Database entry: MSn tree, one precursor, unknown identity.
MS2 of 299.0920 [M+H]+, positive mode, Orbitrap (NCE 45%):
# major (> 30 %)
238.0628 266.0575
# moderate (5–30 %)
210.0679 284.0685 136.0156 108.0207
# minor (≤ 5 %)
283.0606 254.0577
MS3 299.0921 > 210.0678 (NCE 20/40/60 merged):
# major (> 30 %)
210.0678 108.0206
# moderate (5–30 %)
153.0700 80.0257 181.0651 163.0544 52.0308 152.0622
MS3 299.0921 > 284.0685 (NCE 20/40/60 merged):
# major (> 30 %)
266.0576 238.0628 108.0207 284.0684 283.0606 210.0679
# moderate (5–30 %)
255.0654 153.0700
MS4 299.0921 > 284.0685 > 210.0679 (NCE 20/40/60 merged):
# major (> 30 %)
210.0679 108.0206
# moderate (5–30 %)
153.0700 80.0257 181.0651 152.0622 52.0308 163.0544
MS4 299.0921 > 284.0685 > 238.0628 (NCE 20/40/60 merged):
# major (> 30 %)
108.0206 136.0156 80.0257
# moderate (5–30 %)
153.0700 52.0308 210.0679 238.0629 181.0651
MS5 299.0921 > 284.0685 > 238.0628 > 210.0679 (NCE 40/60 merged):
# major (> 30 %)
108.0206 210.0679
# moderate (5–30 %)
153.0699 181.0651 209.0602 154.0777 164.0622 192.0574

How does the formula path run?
C17H15O5+ -(C3H5O3)-> C14H10O2+
C17H15O5+ -(CH3)-> C16H12O5+ -(C2H2O3)-> C14H10O2+
C17H15O5+ -(CH3)-> C16H12O5+ -(CH2O2)-> C15H10O3+ -(CO)-> C14H10O2+
Q: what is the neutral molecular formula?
C17H14O5
Compound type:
Phenylpropanoids and polyketides > Flavonoids > O-methylated flavonoids
Structural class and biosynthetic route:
Shikimates and Phenylpropanoids; Flavonoids
Inferred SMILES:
COc1cc2oc(-c3ccccc3)cc(=O)c2c(O)c1OC
Can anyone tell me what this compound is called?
Mosloflavone
